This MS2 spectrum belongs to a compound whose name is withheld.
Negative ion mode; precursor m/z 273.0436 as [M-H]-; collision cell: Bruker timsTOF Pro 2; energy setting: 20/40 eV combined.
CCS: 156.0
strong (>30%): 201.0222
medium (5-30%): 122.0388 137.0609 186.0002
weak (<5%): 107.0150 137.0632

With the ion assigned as [M-H]-, the free molecule has mass 273.0436 + 1.0073 = 274.0509.
Neutral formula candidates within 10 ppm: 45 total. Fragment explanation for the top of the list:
C11H14O6S -0.8 ppm, 100%
C7H10F4N4OS -1.0 ppm, 100%
C8H11F4N2O2P +5.3 ppm, 100%
C9H13F3O4S +8.1 ppm, 100%
Result: C11H14O6S (-0.8 ppm, RDBE 5). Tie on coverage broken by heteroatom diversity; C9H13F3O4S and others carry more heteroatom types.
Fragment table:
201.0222 C8H9O4S-, loss of C3H4O2
186.0002 C7H6O4S-, loss of C4H7O2
137.0609 C8H9O2-, loss of C3H4O4S
122.0388 C7H6O2-, loss of C4H7O4S
Fragment-to-structure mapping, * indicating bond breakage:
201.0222 *S(=O)(=O)c1ccc(OC)c(OC)c1
137.0609 *c1ccc(OC)c(OC)c1
Spectrum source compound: COc1ccc(S(=O)(=O)CCC(=O)O)cc1OC, C11H14O6S.
